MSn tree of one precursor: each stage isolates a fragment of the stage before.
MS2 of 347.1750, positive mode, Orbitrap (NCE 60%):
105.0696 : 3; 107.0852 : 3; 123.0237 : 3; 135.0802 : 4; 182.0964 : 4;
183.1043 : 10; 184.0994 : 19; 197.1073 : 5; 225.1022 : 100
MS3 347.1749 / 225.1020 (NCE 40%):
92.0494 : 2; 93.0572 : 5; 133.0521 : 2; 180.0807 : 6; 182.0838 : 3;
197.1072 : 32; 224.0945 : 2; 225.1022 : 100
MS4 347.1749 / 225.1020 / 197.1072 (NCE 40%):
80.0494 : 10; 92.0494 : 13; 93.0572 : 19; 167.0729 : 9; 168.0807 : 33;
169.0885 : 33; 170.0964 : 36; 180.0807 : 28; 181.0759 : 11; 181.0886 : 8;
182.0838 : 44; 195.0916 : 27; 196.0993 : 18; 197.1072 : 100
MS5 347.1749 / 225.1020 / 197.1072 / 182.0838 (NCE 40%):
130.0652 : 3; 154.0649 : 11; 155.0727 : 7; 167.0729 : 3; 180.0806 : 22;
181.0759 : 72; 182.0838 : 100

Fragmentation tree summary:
C22H23N2O2+, minus C8H10O gives C14H13N2O+, minus CO gives C13H13N2+, minus CH3 gives C12H10N2+
Question: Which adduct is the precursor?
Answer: [M+H]+
Question: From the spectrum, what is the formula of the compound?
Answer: C22H22N2O2
Question: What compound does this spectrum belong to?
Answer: 2-(3,4-dimethylphenoxy)-N-[4-(pyridin-4-ylmethyl)phenyl]acetamide
Question: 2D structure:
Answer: Cc1ccc(OCC(=O)Nc2ccc(Cc3ccncc3)cc2)cc1C
